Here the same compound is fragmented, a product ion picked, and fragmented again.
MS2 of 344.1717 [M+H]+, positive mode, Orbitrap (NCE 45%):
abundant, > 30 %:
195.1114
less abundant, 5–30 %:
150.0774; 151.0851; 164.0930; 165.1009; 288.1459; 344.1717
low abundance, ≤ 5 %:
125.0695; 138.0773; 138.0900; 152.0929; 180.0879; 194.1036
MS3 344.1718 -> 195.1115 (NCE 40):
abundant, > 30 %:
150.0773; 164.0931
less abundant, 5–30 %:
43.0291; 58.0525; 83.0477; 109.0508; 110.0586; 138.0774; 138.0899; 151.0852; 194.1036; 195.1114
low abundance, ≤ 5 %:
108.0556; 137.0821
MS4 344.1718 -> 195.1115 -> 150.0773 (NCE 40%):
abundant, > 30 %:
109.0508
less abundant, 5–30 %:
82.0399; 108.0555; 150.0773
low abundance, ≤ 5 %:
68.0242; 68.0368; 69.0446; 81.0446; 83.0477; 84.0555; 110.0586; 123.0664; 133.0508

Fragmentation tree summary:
C17H22N5O3+ -(C9H9O2)-> C8H13N5O+ -(C2H5O)-> C6H8N5+
{"formula": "C17H21N5O3", "smiles": "CCC(=O)c1ccc(OCc2nc(N)nc(N3CCOCC3)n2)cc1"}
